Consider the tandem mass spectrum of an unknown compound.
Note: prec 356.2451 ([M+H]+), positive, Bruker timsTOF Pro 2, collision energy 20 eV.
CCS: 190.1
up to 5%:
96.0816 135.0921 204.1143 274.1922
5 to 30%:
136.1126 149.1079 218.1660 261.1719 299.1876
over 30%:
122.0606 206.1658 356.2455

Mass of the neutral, [M+H]+ basis: 356.2451 - 1.0073 = 355.2378 Da
Only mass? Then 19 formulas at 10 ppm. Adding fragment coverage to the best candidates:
C17H30FN5O2 -1.5 ppm, 79%
C20H29N5O +1.7 ppm, 99%
C18H34N3O2P -2.9 ppm, 79%
C17H33N5OS -7.8 ppm, 79%
Given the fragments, C20H29N5O is the most plausible formula (+1.7 ppm; RDBE 9).
With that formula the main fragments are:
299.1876 C17H23N4O+, loss of C3H7N
261.1719 C14H21N4O+, loss of C6H9N
218.1660 C13H20N3+, loss of C7H10N2O
206.1658 C12H20N3+, loss of C8H10N2O
149.1079 C9H13N2+, loss of C11H17N3O
136.1126 C9H14N+, loss of C11H16N4O
122.0606 C7H8NO+, loss of C13H22N4
For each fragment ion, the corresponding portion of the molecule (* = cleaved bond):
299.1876 *CCCC(CNC(=O)c1ccc(C)n1C)C(*)c1ccnn1C
261.1719 *C(=O)NCC1CCCN(C2CC2)C1c1ccnn1C
218.1660 *CC1CCCN(C2CC2)C1c1ccnn1C
206.1658 *C1CCCN(C2CC2)C1c1ccnn1C
What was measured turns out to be Cc1ccc(C(=O)NCC2CCCN(C3CC3)C2c2ccnn2C)n1C, i.e. C20H29N5O.
